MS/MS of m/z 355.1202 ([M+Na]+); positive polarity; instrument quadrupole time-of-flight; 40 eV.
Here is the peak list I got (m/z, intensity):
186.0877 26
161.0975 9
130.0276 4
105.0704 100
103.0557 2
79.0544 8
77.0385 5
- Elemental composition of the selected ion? C16H20N4NaO2S+
- Annotate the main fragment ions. 105.0704 C8H9+, 79.0544 C6H7+, 77.0385 C6H5+
- What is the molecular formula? C16H20N4O2S
- Groups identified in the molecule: nitrile; sulfonamide; benzene ring; pyrazole
- Structure, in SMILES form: Cc1cccc(CS(=O)(=O)Nc2nn(C(C)(C)C)cc2C#N)c1
